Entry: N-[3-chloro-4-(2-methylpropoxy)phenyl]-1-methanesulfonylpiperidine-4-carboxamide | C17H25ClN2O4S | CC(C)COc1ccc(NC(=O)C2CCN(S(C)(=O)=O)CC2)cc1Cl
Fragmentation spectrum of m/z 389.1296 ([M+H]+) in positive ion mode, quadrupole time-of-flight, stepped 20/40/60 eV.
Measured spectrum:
ions <- data.frame(mz = c(82.065, 83.073, 84.081, 108.012, 144.021, 162.059, 190.054, 200.084, 389.130),
  intensity = c(7, 5, 46, 16, 3, 100, 40, 7, 10),
  label = c("C5H8N+", "C5H9N+", "C5H10N+", "C2H6NO2S+", "C6H7ClNO+", "C6H12NO2S+", "C7H12NO3S+", "C10H15ClNO+", "C17H26ClN2O4S+"))
